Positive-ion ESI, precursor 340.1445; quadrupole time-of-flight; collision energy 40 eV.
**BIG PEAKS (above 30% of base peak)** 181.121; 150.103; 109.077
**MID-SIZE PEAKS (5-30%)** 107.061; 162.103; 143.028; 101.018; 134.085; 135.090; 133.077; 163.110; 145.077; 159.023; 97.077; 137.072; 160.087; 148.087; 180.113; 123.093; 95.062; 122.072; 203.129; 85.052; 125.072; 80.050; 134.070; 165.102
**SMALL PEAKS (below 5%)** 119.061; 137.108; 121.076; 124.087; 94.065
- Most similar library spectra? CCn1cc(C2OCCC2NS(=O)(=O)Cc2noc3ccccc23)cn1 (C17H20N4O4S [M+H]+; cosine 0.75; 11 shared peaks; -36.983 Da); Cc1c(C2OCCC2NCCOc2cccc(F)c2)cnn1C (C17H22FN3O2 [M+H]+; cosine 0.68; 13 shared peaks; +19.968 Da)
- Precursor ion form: [M+H]+
- Anyone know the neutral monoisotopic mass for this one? 339.1365
- Candidate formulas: C8H20F3N5O6 (+1.9 ppm), C14H21N5O3S (+2.1 ppm), C15H14FN9 (+4.7 ppm), C13H23ClF5NO (-4.7 ppm); 51 CHNOPSFCl formulas within 10 ppm
- Assigned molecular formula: C14H21N5O3S
- Putative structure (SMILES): CCn1cc(C2OCCC2NS(=O)(=O)c2cn(C)c(C)n2)cn1
